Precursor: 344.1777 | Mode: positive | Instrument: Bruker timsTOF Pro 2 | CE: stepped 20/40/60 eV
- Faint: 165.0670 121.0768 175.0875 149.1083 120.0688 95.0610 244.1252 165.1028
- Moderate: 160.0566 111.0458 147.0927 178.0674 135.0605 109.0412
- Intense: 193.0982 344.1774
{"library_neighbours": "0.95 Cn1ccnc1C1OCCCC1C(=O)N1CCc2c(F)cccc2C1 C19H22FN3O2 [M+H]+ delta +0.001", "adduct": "[M+H]+", "formula": "C19H22FN3O2", "fragments": "193.0982 C10H13N2O2+; 178.0674 C10H9FNO+; 165.0670 C8H9N2O2+; 160.0566 C10H7FN+; 135.0605 C9H8F+; 111.0458 C6H7O2+", "smiles": "Cn1ccnc1C1OCCCC1C(=O)N1CCc2cc(F)ccc2C1", "name": "6-fluoro-2-[(2R,3R)-2-(1-methyl-1H-imidazol-2-yl)oxane-3-carbonyl]-1,2,3,4-tetrahydroisoquinoline"}
